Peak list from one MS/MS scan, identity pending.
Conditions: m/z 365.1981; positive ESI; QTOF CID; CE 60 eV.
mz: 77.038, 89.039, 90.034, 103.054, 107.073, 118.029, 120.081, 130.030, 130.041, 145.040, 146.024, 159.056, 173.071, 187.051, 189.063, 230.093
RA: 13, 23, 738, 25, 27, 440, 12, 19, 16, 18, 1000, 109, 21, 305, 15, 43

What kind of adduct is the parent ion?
[M+H]+
Which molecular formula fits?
C21H24N4O2
Annotated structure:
CCN(CCNC(=O)c1ccc(-c2nnc(C)o2)cc1)c1ccccc1C
